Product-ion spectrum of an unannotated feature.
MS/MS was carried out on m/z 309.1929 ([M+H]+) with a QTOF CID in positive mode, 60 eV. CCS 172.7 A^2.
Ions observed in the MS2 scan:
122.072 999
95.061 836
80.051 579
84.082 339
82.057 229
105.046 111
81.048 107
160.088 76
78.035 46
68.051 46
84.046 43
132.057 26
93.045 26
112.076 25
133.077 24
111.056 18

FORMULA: C15H24N4O3
SMILES: CCc1nc(CN2CC(OC)CC2C(=O)N2CCCC2)no1
